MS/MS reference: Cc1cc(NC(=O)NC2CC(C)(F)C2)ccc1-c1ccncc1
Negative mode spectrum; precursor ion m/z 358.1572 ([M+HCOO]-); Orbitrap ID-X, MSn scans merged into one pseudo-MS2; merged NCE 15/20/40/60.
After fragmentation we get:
312.152 44
292.145 4
183.093 100
181.077 3
167.061 8
106.066 3
82.066 4
44.998 6
